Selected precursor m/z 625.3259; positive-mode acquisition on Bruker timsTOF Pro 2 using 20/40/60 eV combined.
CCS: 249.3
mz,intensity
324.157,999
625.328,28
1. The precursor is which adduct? [2M+Na]+
2. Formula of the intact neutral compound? C18H23NO3
3. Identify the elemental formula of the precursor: C36H46N2NaO6+
4. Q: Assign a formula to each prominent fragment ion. 324.157 C18H23NNaO3+
